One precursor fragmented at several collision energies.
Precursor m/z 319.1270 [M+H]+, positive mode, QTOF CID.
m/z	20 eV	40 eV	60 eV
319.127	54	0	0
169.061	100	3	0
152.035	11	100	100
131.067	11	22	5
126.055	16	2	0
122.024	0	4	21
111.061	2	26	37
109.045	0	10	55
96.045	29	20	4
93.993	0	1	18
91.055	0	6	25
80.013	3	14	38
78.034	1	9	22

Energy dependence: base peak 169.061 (C7H9N2O3+) at low CE -> 152.035 (C7H6NO3+) at high CE.
- Assign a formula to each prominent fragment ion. 169.061 C7H9N2O3+; 152.035 C7H6NO3+; 131.067 C7H9F2+; 126.055 C6H8NO2+; 122.024 C6H4NO2+; 111.061 C7H8F+; 109.045 C7H6F+; 96.045 C5H6NO+
- MolecularFormula: C14H17F3N2O3
- Give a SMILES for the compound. O=C(NC1CCCC(C(F)(F)F)C1)c1noc2c1COCC2
